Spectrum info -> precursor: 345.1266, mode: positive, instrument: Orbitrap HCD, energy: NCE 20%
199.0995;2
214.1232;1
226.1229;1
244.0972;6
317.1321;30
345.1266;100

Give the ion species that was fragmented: [M+H]+. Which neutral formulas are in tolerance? C18H20N2O3S (-0.4 ppm), C10H24N4O5S2 (+1.5 ppm), C11H20N8OS2 (-2.4 ppm), C13H20F4N2O2S (+3.4 ppm), C11H23ClFN4O3P (+3.7 ppm); 39 CHNOPSFCl formulas within 5 ppm. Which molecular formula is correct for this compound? C18H20N2O3S. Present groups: amide; methoxy; benzene ring; pyridine. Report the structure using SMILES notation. COc1ccc2nc(C3CC3)cc(C(=O)N3CC[S+]([O-])CC3)c2c1.
